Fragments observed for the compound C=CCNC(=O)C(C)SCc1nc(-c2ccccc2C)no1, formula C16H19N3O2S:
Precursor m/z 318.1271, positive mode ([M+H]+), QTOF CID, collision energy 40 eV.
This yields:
158.0642 43
133.0770 42
130.0689 6
118.0653 14
116.0503 23
113.0428 6
106.0660 11
101.0425 15
84.0813 64
75.0269 5
73.0110 21
70.0655 100
CCS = 173.7
